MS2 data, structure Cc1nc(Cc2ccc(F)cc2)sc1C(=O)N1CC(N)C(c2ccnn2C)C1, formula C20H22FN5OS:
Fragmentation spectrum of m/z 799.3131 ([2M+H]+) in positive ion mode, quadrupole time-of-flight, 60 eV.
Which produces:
109.0771 319
134.0720 89
234.0376 859
400.1606 999 C20H23FN5OS+
Collision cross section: 278.4
